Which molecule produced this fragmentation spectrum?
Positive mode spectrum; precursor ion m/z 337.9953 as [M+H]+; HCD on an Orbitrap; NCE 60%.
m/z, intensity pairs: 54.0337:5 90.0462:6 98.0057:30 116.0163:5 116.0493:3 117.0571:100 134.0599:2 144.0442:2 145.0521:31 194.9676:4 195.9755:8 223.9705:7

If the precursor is [M+H]+, then M = 337.9953 - 1.0073 = 336.9880 Da.
Allowing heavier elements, C13H12BrN3OS fits at -1.3 ppm (RDBE 9).
Main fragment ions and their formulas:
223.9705 C9H7BrNO+, loss of C4H6N2S
195.9755 C8H7BrN+, loss of C5H6N2OS
145.0521 C9H7NO+, loss of C4H6BrN2S
117.0571 C8H7N+, loss of C5H6BrN2OS
98.0057 C4H4NS+, loss of C9H9BrN2O
Formula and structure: C13H12BrN3OS; C1CC1c1ncc(Br)cc1C(=O)NCc1nccs1
